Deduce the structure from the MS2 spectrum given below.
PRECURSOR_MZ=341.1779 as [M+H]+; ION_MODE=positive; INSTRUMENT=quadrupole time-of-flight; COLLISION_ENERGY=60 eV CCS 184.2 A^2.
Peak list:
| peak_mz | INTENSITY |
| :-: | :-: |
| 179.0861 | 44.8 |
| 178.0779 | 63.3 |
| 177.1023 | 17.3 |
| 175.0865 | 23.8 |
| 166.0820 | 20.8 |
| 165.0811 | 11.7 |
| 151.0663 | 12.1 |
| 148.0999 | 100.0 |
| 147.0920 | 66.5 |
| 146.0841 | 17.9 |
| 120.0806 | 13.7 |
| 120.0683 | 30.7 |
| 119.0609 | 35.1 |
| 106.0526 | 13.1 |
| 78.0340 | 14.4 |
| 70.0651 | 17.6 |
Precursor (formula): C19H22FN4O+. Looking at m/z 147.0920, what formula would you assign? C9H11N2+. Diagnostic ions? 70.0651 = pyrrolinium (proline/pyrrolidine immonium). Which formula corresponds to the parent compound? C19H21FN4O. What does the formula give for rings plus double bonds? 11. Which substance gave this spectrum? 6-fluoro-1-methyl-4-[6-(pyrrolidin-1-yl)pyridine-3-carbonyl]-1,2,3,4-tetrahydroquinoxaline. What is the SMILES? N1(c2ccc(C(=O)N3CCN(C)c4ccc(F)cc43)cn2)CCCC1.
